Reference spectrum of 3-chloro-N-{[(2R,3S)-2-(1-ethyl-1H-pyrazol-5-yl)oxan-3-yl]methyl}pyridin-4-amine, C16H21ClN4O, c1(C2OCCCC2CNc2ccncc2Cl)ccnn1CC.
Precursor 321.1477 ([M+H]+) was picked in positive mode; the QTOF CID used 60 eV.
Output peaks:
```text
69.0447|3
78.0337|14
81.0449|6
95.0241|2
105.0448|13
106.0522|5
109.0760|3
111.9952|4
113.0030|14
114.0104|19
129.0225|3
141.0219|100
```
Collision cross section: 172.1
